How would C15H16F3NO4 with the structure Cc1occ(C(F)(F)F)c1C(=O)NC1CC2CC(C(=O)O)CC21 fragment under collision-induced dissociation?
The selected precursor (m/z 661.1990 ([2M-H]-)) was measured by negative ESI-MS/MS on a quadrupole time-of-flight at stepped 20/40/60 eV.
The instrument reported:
strong (>30%): 330.0963 [C15H15F3NO4-]
medium (5-30%): 180.0668 [C9H10NO3-] 242.0822 [C14H12NO3-] 270.0773 [C15H12NO4-]
weak (<5%): 149.0218 [C6H4F3O-] 290.0829 [C15H13FNO4-] 661.1985
CCS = 239.0
